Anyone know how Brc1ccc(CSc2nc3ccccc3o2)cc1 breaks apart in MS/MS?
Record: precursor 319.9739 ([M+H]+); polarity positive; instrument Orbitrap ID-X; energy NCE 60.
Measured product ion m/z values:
89.0383 (47), 90.0461 (186), 168.9648 (999)
